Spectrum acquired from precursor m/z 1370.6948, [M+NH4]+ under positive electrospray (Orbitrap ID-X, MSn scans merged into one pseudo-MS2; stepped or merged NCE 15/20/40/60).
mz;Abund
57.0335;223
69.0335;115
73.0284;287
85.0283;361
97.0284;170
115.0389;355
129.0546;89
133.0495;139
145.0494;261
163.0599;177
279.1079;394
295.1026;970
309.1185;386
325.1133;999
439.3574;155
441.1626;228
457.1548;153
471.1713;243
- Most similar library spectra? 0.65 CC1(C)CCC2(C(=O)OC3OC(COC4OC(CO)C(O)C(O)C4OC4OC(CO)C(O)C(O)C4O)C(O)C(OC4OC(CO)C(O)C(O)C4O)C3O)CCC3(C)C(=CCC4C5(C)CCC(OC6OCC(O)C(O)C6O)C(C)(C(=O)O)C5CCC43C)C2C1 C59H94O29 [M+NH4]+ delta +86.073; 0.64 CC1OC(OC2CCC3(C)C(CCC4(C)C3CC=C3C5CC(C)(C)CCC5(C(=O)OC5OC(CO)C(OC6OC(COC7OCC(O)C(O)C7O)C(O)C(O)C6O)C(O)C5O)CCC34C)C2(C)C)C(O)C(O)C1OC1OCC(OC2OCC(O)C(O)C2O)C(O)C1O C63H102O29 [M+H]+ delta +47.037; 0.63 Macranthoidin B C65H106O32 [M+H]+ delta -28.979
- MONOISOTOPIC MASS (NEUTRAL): 1352.6612
- Composition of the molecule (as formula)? C64H104O30
- Which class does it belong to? Prenol lipids / Terpene glycosides
- Which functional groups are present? ester, alcohol, glycoside
- SMILES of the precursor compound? CC1OC(OC2CCC3(C)C(CCC4(C)C3CC=C3C5CC(C)(C)CCC5(C(=O)OC5OC(CO)C(OC6OCC(OC7OCC(O)C(O)C7O)C(O)C6O)C(O)C5O)CCC34C)C2(C)C)C(O)C(O)C1OC1OC(CO)C(O)C(OC2OC(CO)C(O)C(O)C2O)C1O
